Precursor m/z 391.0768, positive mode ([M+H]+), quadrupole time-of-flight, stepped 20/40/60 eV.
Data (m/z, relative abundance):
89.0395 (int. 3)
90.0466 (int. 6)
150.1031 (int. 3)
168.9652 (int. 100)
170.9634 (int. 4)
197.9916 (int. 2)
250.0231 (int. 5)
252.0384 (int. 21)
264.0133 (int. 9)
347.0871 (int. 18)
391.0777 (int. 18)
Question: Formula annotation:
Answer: C17H19BrN4O2
Question: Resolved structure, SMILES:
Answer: O=C(O)c1ccc(NC2CCN(Cc3ccc(Br)cc3)CC2)nn1
